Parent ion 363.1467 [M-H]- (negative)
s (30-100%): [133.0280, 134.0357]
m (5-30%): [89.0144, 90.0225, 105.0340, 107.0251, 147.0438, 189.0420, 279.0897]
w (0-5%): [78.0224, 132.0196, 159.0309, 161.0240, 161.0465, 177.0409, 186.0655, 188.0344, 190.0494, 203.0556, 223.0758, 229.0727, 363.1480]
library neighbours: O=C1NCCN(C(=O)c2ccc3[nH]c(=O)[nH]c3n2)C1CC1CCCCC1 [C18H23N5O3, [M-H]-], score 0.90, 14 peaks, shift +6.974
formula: C20H20N4O3
name: 5-{3-phenyl-octahydropyrano[4,3-b]pyrrole-1-carbonyl}-1H,2H,3H-imidazo[4,5-b]pyridin-2-one
smiles: O=C(c1ccc2[nH]c(=O)[nH]c2n1)N1CC(c2ccccc2)C2COCCC21
instrument: Bruker timsTOF Pro 2
collision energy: 60 eV
ccs: 195.2
